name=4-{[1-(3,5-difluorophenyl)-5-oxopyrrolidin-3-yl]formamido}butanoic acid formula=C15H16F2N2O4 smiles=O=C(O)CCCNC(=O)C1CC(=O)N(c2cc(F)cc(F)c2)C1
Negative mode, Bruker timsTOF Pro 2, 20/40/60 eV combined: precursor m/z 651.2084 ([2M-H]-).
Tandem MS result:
mz <- c(325.1006, 196.0608, 184.0610, 128.0321, 111.0085, 110.0254, 98.0259)
i <- c(100, 34, 6, 27, 2, 31, 11)
label <- c("C15H15F2N2O4-", "C9H10NO4-", "C8H10NO4-", "C6H4F2N-", "C5H3O3-", NA, NA)
Ion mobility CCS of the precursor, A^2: 241.9
